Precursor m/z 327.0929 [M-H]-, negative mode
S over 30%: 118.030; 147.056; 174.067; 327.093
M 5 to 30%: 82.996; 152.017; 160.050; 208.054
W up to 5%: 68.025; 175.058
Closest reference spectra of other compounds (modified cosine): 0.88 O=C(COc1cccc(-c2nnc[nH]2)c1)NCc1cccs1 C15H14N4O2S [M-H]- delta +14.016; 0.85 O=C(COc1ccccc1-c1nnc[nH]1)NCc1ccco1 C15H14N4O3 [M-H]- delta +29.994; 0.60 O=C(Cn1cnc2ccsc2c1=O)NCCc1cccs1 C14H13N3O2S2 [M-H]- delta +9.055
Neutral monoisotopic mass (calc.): 328.0994
Which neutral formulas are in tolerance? C24H12N2 (+0.4 ppm), C8H18ClFN8OS (+1.5 ppm), C16H16N4O2S (+2.4 ppm), C14H18FN2O4P (+4.1 ppm), C20H18ClFO (-8.7 ppm); 74 CHNOPSFCl formulas within 10 ppm
What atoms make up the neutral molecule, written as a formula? C16H16N4O2S
Annotated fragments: 174.067 C9H8N3O-, 160.050 C8H6N3O-, 118.030 C7H4NO-
Q: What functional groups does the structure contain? amide; benzene ring; thiophene
Proposed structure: CC(NC(=O)COc1ccccc1-c1nnc[nH]1)c1cccs1
Instrument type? Bruker timsTOF Pro 2
Energy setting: 20 eV
Collision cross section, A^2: 180.8
